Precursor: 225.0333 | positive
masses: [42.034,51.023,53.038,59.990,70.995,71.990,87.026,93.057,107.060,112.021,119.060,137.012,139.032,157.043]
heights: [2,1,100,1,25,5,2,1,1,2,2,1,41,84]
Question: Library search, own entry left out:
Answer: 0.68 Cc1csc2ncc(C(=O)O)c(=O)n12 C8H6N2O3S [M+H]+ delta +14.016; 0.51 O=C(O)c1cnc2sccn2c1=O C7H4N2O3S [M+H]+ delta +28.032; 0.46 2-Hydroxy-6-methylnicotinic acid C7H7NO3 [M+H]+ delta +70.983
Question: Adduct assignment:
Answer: [M+H]+
Question: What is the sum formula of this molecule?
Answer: C9H8N2O3S
Question: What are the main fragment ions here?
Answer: 139.032 C6H7N2S+
Question: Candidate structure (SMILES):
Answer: Cc1sc2ncc(C(=O)O)c(=O)n2c1C
Question: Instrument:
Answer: Orbitrap ID-X
Question: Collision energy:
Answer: NCE 60
